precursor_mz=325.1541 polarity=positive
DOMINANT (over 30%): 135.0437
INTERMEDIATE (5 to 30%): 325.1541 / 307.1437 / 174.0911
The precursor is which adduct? [M+H]+. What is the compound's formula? C19H20N2O3. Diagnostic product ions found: 135.0437 = methylenedioxybenzyl or methoxybenzoyl. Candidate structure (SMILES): COc1ccccc1C(=O)NC1CCN(c2ccc(C)cc2)C1=O. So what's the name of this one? 2-methoxy-N-[1-(4-methylphenyl)-2-oxopyrrolidin-3-yl]benzamide. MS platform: Orbitrap ID-X. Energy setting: NCE 20%.
